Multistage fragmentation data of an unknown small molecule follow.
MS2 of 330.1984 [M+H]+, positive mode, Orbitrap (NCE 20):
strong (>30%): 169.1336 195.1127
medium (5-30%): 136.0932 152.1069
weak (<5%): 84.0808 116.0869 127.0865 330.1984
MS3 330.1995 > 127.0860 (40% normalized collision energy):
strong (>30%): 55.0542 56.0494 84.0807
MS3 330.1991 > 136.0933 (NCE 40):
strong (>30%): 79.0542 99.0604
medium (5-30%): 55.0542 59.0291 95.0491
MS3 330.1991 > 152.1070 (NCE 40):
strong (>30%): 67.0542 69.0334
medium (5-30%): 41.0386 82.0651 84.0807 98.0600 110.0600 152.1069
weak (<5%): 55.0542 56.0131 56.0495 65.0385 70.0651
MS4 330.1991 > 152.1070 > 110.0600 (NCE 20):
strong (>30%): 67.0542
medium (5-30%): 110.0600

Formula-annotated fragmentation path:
C16H26F2N3O2+ -(C10H15F2NO)-> C6H11N2O+
C16H26F2N3O2+ -(C10H14N2O2)-> C6H12F2N+
C16H26F2N3O2+ -(C7H12F2N2O)-> C9H14NO+ -(C3H6)-> C6H8NO+
{"formula": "C16H25F2N3O2", "smiles": "N1(C(=O)C2CC2)CCC(NC(=O)NC2CCC(F)(F)CC2)CC1"}
